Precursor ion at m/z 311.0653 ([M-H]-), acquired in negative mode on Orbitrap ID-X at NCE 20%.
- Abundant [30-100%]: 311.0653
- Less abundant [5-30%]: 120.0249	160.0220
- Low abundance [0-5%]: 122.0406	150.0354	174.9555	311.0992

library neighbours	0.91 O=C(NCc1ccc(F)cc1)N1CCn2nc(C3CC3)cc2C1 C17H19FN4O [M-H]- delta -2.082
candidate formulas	C17H13FN2OS (-2.2 ppm), C10H10F2N8S (+2.7 ppm), C13H16ClF3O3 (-4.6 ppm); 38 CHNOPSFCl formulas within 5 ppm
formula	C17H13FN2OS
fragments	160.0220 C9H6NS-
name	N-[(4-FLUOROPHENYL)METHYL]-6-(THIOPHEN-3-YL)PYRIDINE-3-CARBOXAMIDE
smiles	O=C(NCc1ccc(F)cc1)c1ccc(-c2ccsc2)nc1
